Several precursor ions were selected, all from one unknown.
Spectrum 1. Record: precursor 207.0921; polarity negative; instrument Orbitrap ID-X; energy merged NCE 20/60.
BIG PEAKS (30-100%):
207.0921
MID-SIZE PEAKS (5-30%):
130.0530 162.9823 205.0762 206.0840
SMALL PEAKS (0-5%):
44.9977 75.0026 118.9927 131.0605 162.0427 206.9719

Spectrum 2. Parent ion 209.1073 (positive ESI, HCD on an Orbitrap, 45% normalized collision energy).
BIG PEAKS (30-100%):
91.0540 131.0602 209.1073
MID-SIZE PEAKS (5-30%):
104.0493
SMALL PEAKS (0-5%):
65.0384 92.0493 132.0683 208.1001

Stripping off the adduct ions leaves 208.0994 from 207.0921 as [M-H]-; 208.1000 from 209.1073 as [M+H]+.
{"formula": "C14H12N2", "fragments": "from the [M-H]- precursor, 130.0530 C8H6N2-", "class": "Benzimidazoles", "smiles": "c1ccc(Cc2nc3ccccc3[nH]2)cc1", "name": "Bendazol"}
